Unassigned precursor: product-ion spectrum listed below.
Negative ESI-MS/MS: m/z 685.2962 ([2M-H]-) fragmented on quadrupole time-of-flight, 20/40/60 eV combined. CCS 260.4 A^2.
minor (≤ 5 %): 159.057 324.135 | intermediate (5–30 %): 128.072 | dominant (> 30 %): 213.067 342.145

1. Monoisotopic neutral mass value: 343.1532
2. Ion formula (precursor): C36H41N6O8-
3. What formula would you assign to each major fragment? 342.145 C18H20N3O4-, 213.067 C12H9N2O2-, 128.072 C6H10NO2-
4. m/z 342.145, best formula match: C18H20N3O4-
5. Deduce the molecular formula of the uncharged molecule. C18H21N3O4
6. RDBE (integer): 10
7. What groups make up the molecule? carboxylic acid; amide; benzene ring; pyrimidine
8. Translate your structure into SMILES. O=C(CCCc1nc2ccccc2c(=O)[nH]1)NC1(C(=O)O)CCCC1
